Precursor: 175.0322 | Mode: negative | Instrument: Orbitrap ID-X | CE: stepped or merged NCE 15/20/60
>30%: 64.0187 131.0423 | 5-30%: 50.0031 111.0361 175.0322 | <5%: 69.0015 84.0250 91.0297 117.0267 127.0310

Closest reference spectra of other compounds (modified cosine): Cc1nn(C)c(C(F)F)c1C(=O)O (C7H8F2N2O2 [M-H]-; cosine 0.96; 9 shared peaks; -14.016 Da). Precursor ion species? [M-H]-. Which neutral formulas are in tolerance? C11H9Cl (+1.1 ppm), C6H6F2N2O2 (-1.5 ppm), C7H10FO2P (-4.4 ppm). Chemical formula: C6H6F2N2O2. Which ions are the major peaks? 131.0423 C5H5F2N2-, 127.0310 C5H4FN2O-, 111.0361 C5H4FN2-, 91.0297 C5H3N2-, 64.0187 C4H2N-. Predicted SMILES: Cn1ncc(C(=O)O)c1C(F)F.
